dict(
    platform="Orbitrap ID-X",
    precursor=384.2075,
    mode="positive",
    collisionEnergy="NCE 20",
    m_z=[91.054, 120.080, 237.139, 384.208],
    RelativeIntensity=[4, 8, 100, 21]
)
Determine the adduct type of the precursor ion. [M+H]+. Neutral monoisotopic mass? 383.1998. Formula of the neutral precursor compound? C25H25N3O. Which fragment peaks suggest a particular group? 91.054 = benzyl/tropylium. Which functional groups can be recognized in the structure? lactam, tertiary amine, benzene ring. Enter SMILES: CC(=NN1C(=O)CN(Cc2ccccc2)C1c1ccc(C)cc1)c1ccccc1.
